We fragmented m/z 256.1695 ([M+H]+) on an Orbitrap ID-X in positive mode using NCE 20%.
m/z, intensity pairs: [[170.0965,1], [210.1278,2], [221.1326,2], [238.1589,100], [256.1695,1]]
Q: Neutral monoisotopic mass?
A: 255.1623
Q: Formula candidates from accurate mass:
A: C17H21NO (-0.4 ppm), C7H19F2N7O (+1.2 ppm), C14H22FNO2 (-4.8 ppm); 5 CHNOPSFCl formulas within 5 ppm
Q: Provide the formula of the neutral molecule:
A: C17H21NO
Q: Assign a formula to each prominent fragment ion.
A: 238.1589 C17H20N+
Q: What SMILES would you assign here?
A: Cc1cccc(C#CC2(O)CCCC3NCCC32)c1
Q: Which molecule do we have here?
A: UNII-3I7Q54OZV9
